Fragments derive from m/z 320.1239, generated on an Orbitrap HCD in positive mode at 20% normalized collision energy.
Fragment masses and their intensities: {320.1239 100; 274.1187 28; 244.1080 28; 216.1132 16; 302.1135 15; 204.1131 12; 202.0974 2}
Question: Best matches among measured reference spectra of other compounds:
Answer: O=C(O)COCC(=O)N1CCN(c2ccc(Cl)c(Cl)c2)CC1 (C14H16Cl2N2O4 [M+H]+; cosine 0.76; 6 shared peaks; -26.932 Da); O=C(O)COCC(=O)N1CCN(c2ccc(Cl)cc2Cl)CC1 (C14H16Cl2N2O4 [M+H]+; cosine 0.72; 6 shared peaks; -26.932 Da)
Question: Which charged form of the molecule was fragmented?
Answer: [M+H]+
Question: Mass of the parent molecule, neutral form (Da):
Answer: 319.1168
Question: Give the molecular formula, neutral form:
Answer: C15H17N3O5
Question: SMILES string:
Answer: Cc1c(NC(=O)COCC(=O)O)c(=O)n(-c2ccccc2)n1C
